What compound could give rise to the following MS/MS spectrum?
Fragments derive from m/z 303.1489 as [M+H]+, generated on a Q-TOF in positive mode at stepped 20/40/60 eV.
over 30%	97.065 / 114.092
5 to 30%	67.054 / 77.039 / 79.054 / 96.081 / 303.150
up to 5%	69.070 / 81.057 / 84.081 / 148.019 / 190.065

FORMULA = C12H22N4O3S
SMILES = N(C1(CN)CCOCC1)S(=O)(=O)c1cnn(C(C)C)c1
